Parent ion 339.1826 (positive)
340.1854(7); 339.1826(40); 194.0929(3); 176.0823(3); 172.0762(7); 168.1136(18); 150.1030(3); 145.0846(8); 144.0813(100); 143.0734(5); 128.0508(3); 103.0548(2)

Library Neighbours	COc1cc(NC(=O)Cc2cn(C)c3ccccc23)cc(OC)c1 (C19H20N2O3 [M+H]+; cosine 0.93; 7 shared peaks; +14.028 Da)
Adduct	[M+H]+
Candidate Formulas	C17H27N2O3P (-1.8 ppm), C19H22N4O2 (+3.1 ppm), C9H20F2N10O2 (+4.3 ppm), C18H26O6 (+7.1 ppm), C13H27ClN4O4 (+9.6 ppm); 36 CHNOPSFCl formulas within 10 ppm
Formula	C19H22N4O2
Precursor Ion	C19H23N4O2+
Fragments	172.0762 C11H10NO+, 168.1136 C8H14N3O+, 144.0813 C10H10N+
Name	2-(1-methyl-1H-indol-3-yl)-N-[5-(oxan-4-yl)-1H-pyrazol-3-yl]acetamide
Smiles	Cn1cc(CC(=O)Nc2cc(C3CCOCC3)[nH]n2)c2ccccc21
Instrument	Bruker timsTOF Pro 2
Collision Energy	stepped 20/40/60 eV
Ccs	188.8
